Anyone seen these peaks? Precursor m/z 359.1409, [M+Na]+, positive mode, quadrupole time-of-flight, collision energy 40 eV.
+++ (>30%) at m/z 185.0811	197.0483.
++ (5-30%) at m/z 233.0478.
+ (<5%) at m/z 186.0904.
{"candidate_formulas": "C17H24N2O3S (+2.7 ppm), C13H24N2O8 (-4.7 ppm), C18H25O4P (+7.8 ppm); 50 CHNOPSFCl formulas within 10 ppm", "formula": "C17H24N2O3S", "fragments": "233.0478 C10H12NNaO2S+; 197.0483 C7H12NNaO2S+; 185.0811 C10H12NNaO+", "smiles": "CN(C)C(=O)c1cccc(CS(=O)CC(=O)NC2CCCC2)c1"}
